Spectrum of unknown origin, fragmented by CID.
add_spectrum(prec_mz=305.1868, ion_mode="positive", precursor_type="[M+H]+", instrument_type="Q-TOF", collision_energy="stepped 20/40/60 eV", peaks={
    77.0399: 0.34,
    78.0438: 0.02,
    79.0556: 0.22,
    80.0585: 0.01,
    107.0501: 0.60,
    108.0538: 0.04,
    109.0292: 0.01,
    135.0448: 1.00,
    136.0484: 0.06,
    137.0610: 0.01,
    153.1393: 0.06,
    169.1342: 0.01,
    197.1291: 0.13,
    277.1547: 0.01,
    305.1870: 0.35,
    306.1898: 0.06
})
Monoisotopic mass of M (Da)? 304.1787
Formula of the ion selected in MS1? C17H25N2O3+
Write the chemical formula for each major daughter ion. 197.1291 C10H17N2O2+; 135.0448 C8H7O2+; 107.0501 C7H7O+; 79.0556 C6H7+; 77.0399 C6H5+
m/z 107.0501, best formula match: C7H7O+
Neutral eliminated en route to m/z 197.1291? C7H8O
What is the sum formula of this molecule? C17H24N2O3
Rings/DBs: 7
Functional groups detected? amide, piperidine, furan
Translate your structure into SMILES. CN(C)C(=O)CC1CCN(C(=O)c2ccoc2C2CC2)CC1
